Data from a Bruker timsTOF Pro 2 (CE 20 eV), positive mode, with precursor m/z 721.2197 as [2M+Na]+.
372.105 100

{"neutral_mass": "349.1150", "formula": "C16H14F3N5O", "precursor_ion": "C32H28F6N10NaO2+"}
